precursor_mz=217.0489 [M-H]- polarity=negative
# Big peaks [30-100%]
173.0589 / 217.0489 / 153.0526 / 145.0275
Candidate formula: C10H9F3O2
Major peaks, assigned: 173.0589 C9H8F3-, 153.0526 C9H7F2-, 145.0275 C7H4F3-
Any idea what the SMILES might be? c1cc(C(C)C(=O)O)ccc1C(F)(F)F
Instrument: Orbitrap ID-X
Which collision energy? 20% (normalized)
